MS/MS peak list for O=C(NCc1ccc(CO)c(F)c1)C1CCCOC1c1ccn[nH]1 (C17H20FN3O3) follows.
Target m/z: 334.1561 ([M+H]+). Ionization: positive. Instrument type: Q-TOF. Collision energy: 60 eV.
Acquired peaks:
strong (>30%): 80.0512 81.0462 107.0615 109.0455 [C7H6F+] 133.0768
medium (5-30%): 91.0554 95.0262 95.0609 106.0659 111.0615 [C7H8F+] 119.0611 135.0925
Collision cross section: 167.5
